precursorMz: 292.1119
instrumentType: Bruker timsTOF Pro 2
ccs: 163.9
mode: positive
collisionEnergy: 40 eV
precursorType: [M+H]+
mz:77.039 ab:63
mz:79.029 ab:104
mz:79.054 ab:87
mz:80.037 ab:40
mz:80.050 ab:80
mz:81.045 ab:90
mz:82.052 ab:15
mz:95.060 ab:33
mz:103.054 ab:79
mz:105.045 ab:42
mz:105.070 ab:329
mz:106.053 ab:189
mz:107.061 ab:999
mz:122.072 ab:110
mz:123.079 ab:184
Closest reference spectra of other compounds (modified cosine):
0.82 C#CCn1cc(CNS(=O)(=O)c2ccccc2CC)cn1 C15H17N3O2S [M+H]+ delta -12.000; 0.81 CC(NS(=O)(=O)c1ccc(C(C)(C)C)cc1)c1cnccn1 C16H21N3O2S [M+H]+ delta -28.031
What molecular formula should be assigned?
C14H17N3O2S
Which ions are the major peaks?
107.061 C6H7N2+; 106.053 C6H6N2+; 105.070 C8H9+
Elucidated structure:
CCc1ccccc1S(=O)(=O)NC(C)c1cnccn1
